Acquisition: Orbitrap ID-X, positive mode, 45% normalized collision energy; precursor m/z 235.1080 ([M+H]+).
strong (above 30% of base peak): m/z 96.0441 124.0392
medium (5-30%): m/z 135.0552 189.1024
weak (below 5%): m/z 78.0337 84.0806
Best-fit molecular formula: C12H14N2O3. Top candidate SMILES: O=C(O)C1CCN(C(=O)c2ccccn2)CC1.
